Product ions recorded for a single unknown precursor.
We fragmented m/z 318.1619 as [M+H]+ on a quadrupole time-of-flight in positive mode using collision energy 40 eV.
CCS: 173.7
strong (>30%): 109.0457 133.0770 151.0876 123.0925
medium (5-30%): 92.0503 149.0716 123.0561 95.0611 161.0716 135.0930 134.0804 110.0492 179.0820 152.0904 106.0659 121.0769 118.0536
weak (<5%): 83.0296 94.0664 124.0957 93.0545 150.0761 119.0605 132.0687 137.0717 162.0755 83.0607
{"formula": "C17H20FN3O2", "smiles": "CN(Cc1cccc(F)c1)C(=O)c1cn(C)nc1C1CCOC1"}
